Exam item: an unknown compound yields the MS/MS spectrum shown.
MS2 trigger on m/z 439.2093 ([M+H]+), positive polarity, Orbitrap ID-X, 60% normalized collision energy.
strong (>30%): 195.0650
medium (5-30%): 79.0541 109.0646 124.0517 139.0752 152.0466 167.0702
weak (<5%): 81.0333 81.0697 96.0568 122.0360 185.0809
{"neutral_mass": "438.2016", "precursor_ion": "C22H27N6O4+", "fragments": "195.0650 C10H11O4+, 167.0702 C9H11O3+, 152.0466 C8H8O3+, 139.0752 C8H11O2+, 124.0517 C7H8O2+, 122.0360 C7H6O2+, 109.0646 C7H9O+, 79.0541 C6H7+", "formula": "C22H26N6O4", "rdbe": "13", "groups": "amide; methoxy; aniline nitrogen; benzene ring; pyrrolidine; imidazole; pyrimidine", "smiles": "COc1cc(C(=O)N2CC3CN(c4ncnc5c4ncn5C)CC3C2)cc(OC)c1OC"}
